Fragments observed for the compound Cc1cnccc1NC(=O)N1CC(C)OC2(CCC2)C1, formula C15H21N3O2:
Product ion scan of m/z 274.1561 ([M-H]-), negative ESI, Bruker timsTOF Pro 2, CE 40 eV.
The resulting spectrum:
mz,intensity
69.0346,70
85.0659,149
94.0662,28
107.0617,999
110.0616,22
111.0818,48
112.0765,327
113.0966,56
122.0983,41
132.0330,33
133.0407,433
138.0920,46
140.1089,204
CCS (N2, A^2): 169.4
